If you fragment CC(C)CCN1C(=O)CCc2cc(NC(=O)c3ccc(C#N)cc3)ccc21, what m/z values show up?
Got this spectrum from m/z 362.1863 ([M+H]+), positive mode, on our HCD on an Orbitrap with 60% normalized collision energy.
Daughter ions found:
**TALL (30-100%)** 130.0287 [C8H4NO+]
**MEDIUM (5-30%)** 41.0386 [C3H5+] 43.0542 [C3H7+] 122.0599 [C7H8NO+] 162.0788 [C9H10N2O+] 250.0975 [C15H12N3O+] 274.0978 [C17H12N3O+] 292.1083 [C17H14N3O2+]
**SHORT (0-5%)** 55.0178 [C3H3O+] 146.0600 [C9H8NO+] 161.0710 [C9H9N2O+] 164.0705
